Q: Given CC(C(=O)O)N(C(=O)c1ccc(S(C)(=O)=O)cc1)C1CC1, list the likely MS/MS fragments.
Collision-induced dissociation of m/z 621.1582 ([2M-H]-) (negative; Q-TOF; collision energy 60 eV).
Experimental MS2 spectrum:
strong (>30%): 197.026 222.060 [C11H12NO2S-]
medium (5-30%): 110.061 [C6H8NO-] 155.015 168.997 [C7H5O3S-] 208.045 [C10H10NO2S-] 225.058 238.092 [C12H16NO2S-]
CCS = 236.0
